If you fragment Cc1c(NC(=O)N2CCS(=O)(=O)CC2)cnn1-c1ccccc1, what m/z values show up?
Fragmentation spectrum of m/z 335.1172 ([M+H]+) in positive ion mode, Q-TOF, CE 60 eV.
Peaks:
Peak m/z | Relative intensity | Ion
77.039 | 218 | C6H5+
103.055 | 130 | 
104.051 | 172 | 
116.050 | 177 | 
117.058 | 262 | 
118.066 | 451 | 
128.050 | 200 | C9H6N+
129.049 | 116 | 
130.066 | 999 | 
142.053 | 159 | 
145.077 | 844 | C9H9N2+
155.061 | 261 | C10H7N2+
156.069 | 289 | 
157.074 | 673 | 
158.048 | 197 | 
158.084 | 270 | C10H10N2+
171.080 | 167 | 
172.087 | 296 | C10H10N3+
200.082 | 470 | C11H10N3O+
Collision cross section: 184.0
